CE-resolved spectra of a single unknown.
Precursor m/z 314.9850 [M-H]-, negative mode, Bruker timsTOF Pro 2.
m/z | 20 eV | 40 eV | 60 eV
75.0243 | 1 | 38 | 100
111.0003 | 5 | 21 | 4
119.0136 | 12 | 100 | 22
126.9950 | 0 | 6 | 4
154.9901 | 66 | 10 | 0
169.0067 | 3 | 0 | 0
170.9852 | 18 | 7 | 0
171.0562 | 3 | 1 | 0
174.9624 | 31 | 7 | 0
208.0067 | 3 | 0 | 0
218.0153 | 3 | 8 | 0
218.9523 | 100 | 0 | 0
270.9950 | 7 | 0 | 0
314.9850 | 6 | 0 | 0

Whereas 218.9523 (C7H4ClO4S-) is the most intense fragment under gentle conditions, 75.0243 (C6H3-) prevails under harsh ones.
Which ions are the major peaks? 218.9523 C7H4ClO4S-, 174.9624 C6H4ClO2S-, 154.9901 C7H4ClO2-, 119.0136 C7H3O2-, 111.0003 C6H4Cl-, 75.0243 C6H3-
From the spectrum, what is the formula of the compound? C11H9ClN2O5S
Give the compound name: 3-chloro-4-[(5-methyl-1,2-oxazol-4-yl)sulfamoyl]benzoic acid
Elucidated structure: O=S(=O)(Nc1cnoc1C)c1ccc(C(=O)O)cc1Cl
